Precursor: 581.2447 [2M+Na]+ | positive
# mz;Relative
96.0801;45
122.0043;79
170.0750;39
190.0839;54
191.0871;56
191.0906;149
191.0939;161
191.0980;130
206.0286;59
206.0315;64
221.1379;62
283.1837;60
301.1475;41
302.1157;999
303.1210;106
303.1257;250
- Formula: C15H18FNO3
- Total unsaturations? 7
- Proposed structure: O=C1C(Oc2ccc(F)cc2)CCN1C1CCOCC1
- Which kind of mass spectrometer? Bruker timsTOF Pro 2
- Energy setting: 60 eV
- CCS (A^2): 236.8
